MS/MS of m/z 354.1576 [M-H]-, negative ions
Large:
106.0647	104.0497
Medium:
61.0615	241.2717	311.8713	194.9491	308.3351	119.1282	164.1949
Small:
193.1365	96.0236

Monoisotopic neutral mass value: 355.1644. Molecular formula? C18H21N5O3. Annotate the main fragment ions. 106.0647 C7H8N-, 104.0497 C7H6N-. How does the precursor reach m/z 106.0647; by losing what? C11H12N4O3. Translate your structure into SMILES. Cc1ccc(N2N=C(C(=O)NC3CC(=O)N(C4CC4)C3)NCC2=O)cc1. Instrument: Bruker timsTOF Pro 2. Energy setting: 60 eV. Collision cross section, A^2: 203.9.
